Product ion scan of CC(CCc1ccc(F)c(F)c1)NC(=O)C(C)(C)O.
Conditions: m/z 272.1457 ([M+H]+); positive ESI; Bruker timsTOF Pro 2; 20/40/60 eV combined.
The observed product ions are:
peak_list = [(226.1411, 100, "C13H18F2N+"), (127.0359, 91, "C7H5F2+"), (254.1363, 17, "C14H18F2NO+"), (101.0201, 8), (86.0610, 6, "C4H8NO+"), (272.1459, 5, "C14H20F2NO2+"), (107.0300, 5)]
CCS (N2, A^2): 156.4
